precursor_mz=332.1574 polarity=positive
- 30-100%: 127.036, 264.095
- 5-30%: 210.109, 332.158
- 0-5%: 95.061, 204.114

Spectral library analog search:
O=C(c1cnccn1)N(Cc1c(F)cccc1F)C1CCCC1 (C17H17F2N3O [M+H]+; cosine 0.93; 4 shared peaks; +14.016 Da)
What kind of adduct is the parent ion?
[M+H]+
Top-ranked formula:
C18H19F2N3O
Assign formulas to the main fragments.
264.095 C13H12F2N3O+, 210.109 C12H14F2N+, 204.114 C11H14N3O+, 127.036 C7H5F2+
Resolved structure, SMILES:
Cc1cnc(C(=O)N(Cc2c(F)cccc2F)C2CCCC2)cn1
MS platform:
Bruker timsTOF Pro 2
Collision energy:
20 eV
CCS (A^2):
171.0
